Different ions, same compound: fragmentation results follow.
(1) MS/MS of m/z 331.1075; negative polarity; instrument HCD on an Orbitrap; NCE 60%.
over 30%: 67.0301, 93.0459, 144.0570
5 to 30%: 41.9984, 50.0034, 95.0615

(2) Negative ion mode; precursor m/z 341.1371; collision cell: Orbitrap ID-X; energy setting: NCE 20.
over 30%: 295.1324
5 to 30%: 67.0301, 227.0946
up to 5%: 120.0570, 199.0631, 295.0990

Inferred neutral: 296.1381 from 331.1075 as [M+Cl]-, 296.1389 from 341.1371 as [M+HCOO]-
{"formula": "C15H16N6O", "fragments": "from the [M+Cl]- precursor, 144.0570 C8H6N3-, 95.0615 C5H7N2-, 93.0459 C5H5N2-, 67.0301 C3H3N2-, 41.9984 CNO-", "smiles": "CCc1cc(C(=O)NCc2cccnc2-n2ccnc2)n[nH]1"}
